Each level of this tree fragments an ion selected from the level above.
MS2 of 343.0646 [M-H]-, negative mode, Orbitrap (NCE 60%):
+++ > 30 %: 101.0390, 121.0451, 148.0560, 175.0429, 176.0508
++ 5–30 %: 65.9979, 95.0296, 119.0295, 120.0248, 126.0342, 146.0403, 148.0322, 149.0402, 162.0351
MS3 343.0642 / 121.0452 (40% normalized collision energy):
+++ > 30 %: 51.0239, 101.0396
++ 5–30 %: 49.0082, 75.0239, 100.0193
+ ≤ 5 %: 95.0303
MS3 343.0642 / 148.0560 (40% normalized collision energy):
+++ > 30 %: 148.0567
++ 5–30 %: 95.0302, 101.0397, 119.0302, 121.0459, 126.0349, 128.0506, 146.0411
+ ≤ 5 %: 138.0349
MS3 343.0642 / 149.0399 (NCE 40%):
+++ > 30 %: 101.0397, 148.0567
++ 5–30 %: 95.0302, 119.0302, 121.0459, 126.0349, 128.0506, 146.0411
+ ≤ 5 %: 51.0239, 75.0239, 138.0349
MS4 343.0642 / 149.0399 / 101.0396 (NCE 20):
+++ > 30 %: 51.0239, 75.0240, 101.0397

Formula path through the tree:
C18H13ClFN2O2-, minus C9H6ClNO2 gives C9H7FN-
- Predicted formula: C18H14ClFN2O2
- Structure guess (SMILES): Cc1c(Cl)cccc1NC(=O)Cc1cc(-c2ccc(F)cc2)on1
